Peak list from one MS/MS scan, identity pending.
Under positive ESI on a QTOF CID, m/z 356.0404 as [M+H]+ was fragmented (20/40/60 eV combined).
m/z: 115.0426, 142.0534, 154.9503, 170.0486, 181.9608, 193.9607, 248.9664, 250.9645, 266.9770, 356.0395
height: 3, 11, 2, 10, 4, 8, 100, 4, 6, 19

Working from [M+H]+: M = 356.0404 - 1.0073 = 355.0331 Da.
Allowing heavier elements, C17H14BrN3O fits at +3.1 ppm (RDBE 12).
Annotated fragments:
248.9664 C10H6BrN2O+, loss of C7H9N
170.0486 C10H6N2O+, loss of C7H9BrN
142.0534 C9H6N2+, loss of C8H9BrNO
115.0426 C8H5N+, loss of C9H10BrN2O
Fragment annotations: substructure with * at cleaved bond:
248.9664 *C(=O)c1cn(-c2ccc(Br)cc2)cn1
170.0486 *C(=O)c1cn(-c2ccc(*)cc2)cn1
142.0534 *c1ccc(-n2cnc(*)c2)cc1
With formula C17H14BrN3O, the structure that explains the spectrum is CN(C(=O)c1cn(-c2ccc(Br)cc2)cn1)c1ccccc1.
